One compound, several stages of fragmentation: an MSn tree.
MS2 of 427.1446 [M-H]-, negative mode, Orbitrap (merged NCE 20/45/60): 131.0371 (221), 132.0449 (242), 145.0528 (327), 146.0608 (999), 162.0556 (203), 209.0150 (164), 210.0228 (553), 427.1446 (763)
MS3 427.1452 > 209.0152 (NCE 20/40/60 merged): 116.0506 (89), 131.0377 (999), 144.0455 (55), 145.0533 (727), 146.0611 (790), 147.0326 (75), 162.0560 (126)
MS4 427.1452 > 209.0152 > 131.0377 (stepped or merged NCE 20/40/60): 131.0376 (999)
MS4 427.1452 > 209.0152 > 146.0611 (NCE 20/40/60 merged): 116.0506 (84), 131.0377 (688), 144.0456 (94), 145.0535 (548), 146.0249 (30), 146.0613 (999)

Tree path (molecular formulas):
C21H23N4O4S- -(C12H16N3O)-> C9H7NO3S- -(CH2O2S)-> C8H5NO-
- Predicted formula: C21H24N4O4S
- SMILES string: CN1C(=O)Cc2cc(S(=O)(=O)CCC(=O)N3CCN(c4ccccn4)CC3)ccc21
- What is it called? 1-METHYL-5-{3-OXO-3-[4-(PYRIDIN-2-YL)PIPERAZIN-1-YL]PROPANESULFONYL}-2,3-DIHYDRO-1H-INDOL-2-ONE
